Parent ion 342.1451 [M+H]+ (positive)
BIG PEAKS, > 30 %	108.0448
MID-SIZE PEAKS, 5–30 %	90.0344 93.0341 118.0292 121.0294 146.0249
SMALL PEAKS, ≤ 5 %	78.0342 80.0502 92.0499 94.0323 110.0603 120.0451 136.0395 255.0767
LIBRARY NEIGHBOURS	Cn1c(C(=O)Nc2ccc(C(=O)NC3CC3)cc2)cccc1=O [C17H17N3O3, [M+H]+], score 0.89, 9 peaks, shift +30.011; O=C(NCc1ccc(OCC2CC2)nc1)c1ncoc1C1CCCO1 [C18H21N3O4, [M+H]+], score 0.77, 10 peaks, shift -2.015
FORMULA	C18H19N3O4
SMILES	Cn1c(C(=O)Nc2ccc(C(=O)N3CCOCC3)cc2)cccc1=O
NAME	1-methyl-N-[4-(morpholine-4-carbonyl)phenyl]-6-oxo-1,6-dihydropyridine-2-carboxamide
INSTRUMENT	Bruker timsTOF Pro 2
COLLISION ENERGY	60 eV
CCS	174.5
